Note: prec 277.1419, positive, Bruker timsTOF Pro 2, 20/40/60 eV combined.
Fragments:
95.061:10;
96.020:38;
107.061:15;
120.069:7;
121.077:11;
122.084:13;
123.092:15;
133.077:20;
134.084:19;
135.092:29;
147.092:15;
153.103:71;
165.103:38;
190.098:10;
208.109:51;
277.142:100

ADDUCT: [M+H]+
FORMULA: C12H16N6O2
GROUPS: amide, imidazole
SMILES: Cn1ccnc1C1OCCC1CNC(=O)c1nc[nH]n1
